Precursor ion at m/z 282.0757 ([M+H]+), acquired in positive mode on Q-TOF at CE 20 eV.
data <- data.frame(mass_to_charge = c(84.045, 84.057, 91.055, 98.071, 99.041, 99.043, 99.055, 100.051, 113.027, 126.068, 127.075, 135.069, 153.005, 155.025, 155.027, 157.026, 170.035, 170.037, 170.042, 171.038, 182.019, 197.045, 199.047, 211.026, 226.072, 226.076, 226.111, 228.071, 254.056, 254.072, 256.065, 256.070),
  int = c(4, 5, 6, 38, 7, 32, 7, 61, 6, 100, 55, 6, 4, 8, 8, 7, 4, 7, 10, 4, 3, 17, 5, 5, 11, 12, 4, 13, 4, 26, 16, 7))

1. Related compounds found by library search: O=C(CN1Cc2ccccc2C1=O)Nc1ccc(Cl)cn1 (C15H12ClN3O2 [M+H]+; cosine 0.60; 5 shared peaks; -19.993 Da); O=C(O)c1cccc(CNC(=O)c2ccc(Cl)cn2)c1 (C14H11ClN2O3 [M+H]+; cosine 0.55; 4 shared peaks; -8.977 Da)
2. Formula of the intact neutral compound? C11H12ClN5O2
3. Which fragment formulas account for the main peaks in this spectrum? 170.037 C8H9ClNO+; 155.027 C8H8ClO+; 91.055 C7H7+
4. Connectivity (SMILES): O=C(Cn1cnnn1)NCCOc1ccc(Cl)cc1
